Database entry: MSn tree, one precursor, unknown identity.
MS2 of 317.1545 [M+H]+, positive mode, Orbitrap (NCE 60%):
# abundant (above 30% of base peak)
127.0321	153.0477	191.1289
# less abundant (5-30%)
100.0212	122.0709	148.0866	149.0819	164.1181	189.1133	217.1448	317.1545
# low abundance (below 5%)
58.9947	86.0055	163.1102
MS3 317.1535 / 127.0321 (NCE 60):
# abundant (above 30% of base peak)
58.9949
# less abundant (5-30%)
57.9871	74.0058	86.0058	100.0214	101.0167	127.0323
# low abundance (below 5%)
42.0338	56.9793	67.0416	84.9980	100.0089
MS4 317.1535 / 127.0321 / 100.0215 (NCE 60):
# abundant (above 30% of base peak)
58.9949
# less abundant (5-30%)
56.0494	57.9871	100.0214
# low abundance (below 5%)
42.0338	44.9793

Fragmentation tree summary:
C15H21N6S+, minus C10H14N4 gives C5H7N2S+, minus CHN gives C4H6NS+
1. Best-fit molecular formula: C15H20N6S
2. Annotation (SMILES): c1cc(N2CCN(c3nccs3)CC2)nc(N2CCCC2)n1
